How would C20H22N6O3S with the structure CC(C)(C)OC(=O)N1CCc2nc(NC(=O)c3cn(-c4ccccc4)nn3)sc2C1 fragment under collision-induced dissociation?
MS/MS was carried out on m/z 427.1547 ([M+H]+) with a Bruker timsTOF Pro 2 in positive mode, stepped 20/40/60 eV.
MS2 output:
[93.0575, 16%][C6H7N+] [134.0605, 12%] [144.0451, 9%] [153.0124, 8%][C6H5N2OS+] [182.0390, 8%][C7H8N3OS+] [185.0717, 11%] [186.0680, 6%] [226.0297, 12%] [242.0751, 15%] [270.0701, 100%] [271.0797, 25%] [272.0680, 7%] [299.0963, 27%] [343.0864, 61%] [371.0929, 23%][C16H15N6O3S+] [427.1551, 20%][C20H23N6O3S+]
